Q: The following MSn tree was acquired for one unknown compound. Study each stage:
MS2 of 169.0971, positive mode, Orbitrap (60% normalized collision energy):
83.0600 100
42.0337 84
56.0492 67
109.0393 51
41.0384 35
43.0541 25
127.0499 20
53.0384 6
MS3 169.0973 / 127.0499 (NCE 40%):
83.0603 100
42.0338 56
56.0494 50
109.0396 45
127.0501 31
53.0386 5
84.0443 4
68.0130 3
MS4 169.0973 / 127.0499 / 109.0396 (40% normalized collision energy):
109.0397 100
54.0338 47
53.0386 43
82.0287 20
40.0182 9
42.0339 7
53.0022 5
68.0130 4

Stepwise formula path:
C8H13N2O2+, minus C3H6 gives C5H7N2O2+, minus H2O gives C5H5N2O+
ADDUCT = [M+H]+
FORMULA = C8H12N2O2
SMILES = Cc1nn(C(C)C)cc1C(=O)O
